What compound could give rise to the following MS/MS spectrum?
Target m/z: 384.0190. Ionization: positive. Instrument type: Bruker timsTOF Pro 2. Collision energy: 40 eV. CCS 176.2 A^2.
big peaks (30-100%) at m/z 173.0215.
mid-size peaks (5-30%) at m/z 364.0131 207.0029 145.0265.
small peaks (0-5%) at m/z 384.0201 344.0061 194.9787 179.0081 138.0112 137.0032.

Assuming [M+H]+, what neutral mass results? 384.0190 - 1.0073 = 383.0117 Da.
Elemental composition C16H9ClF3N3OS (+2.7 ppm, RDBE 12), picked from 176 formulas within 10 ppm.
Fragment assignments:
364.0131 C16H9ClF2N3OS+, loss of hydrogen fluoride (FH)
344.0061 C16H8ClFN3OS+, loss of F2H2
173.0215 C8H4F3O+, loss of C8H6ClN3S
145.0265 C7H4F3+, loss of C9H6ClN3OS
Substructure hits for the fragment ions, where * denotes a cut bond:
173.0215 *C(=O)c1ccccc1C(F)(F)F
145.0265 *c1ccccc1C(F)(F)F
Compound: N-[3-(2-chlorophenyl)-1,2,4-thiadiazol-5-yl]-2-(trifluoromethyl)benzamide. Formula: C16H9ClF3N3OS. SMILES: O=C(Nc1nc(-c2ccccc2Cl)ns1)c1ccccc1C(F)(F)F.
